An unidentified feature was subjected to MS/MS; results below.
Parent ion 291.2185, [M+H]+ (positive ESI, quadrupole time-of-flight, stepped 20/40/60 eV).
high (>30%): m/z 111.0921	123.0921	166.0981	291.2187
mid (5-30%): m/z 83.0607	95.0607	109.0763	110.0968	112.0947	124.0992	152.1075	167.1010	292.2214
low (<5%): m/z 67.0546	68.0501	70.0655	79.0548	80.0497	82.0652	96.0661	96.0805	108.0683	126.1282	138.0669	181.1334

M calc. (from [M+H]+): 291.2185 - 1.0073 = 290.2112 Da
Filtering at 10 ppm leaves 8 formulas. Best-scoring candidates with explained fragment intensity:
C16H26N4O +1.9 ppm, 87%
C14H31N2O2P -3.8 ppm, 28%
C9H23FN10 +7.3 ppm, 55%
Unlike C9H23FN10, C16H26N4O can explain m/z 138.0669, namely as C6H8N3O+.
The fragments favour C16H26N4O (+1.9 ppm; RDBE 6).
Key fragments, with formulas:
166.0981 C8H12N3O+, loss of C8H15N
152.1075 C9H14NO+, loss of C7H13N3
123.0921 C7H11N2+, loss of C9H16N2O
111.0921 C6H11N2+, loss of C10H16N2O
95.0607 C5H7N2+, loss of C11H20N2O
These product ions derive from C1C(C2CC2)CCCN1C(=O)NCc1cn(C)nc1CC, molecular formula C16H26N4O.
